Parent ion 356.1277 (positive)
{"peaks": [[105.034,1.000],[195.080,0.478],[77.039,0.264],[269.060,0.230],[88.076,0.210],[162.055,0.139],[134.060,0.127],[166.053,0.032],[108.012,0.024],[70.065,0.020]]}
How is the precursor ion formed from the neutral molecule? [M+H]+. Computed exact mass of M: 355.1202. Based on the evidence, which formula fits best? C15H21N3O5S. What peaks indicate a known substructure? 105.034 = benzoyl; 77.039 = phenyl. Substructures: amide; sulfonamide; benzene ring; morpholine. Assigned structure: O=C(CNC(=O)c1ccccc1)NCCS(=O)(=O)N1CCOCC1. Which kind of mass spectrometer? Bruker timsTOF Pro 2. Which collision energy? 20/40/60 eV combined. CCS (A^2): 185.9.
